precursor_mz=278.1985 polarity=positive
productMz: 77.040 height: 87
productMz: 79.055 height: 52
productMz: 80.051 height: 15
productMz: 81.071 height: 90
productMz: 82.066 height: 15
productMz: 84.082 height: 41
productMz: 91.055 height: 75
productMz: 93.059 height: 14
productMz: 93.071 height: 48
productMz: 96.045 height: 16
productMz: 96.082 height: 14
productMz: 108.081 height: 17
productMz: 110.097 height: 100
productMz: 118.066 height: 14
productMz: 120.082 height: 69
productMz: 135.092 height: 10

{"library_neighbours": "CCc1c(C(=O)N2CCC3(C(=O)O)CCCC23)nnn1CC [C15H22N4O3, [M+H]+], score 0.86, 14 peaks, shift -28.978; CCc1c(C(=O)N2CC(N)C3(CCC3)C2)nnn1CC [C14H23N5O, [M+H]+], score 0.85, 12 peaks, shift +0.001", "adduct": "[M+H]+", "candidate_formulas": "C11H24FN5O2 (-0.6 ppm), C13H28ClN3O (-3.1 ppm), C14H23N5O (+3.5 ppm), C14H31NS2 (+5.2 ppm), C11H27N5OS (-8.7 ppm); 7 CHNOPSFCl formulas within 10 ppm", "formula": "C14H23N5O", "fragments": "110.097 C7H12N+, 81.071 C6H9+, 77.040 C6H5+", "smiles": "CCc1c(C(=O)N2CC3CCCC3(N)C2)nnn1CC", "name": "2-(1,5-diethyl-1H-1,2,3-triazole-4-carbonyl)-octahydrocyclopenta[c]pyrrol-3a-amine", "instrument": "Bruker timsTOF Pro 2", "collision_energy": "60 eV", "ccs": "168.5"}
